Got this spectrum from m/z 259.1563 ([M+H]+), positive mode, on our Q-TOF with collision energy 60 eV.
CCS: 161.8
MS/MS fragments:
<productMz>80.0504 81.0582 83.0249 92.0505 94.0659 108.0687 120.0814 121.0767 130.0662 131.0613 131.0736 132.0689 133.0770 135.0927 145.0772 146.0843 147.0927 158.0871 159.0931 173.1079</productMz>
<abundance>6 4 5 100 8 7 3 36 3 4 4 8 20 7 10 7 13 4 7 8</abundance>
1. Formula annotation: C14H18N4O
2. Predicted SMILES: Cc1cccc(N2CCC(c3nc(C)no3)CC2)n1
3. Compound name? 2-methyl-6-[4-(3-methyl-1,2,4-oxadiazol-5-yl)piperidin-1-yl]pyridine
